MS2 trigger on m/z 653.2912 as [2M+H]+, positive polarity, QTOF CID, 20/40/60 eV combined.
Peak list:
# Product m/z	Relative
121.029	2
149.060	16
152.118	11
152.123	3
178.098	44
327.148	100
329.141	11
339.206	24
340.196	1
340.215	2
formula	C14H22N4O3S
smiles	CC1(NC(=O)Nc2ccc(C(C)(C)C)nn2)CCS(=O)(=O)C1
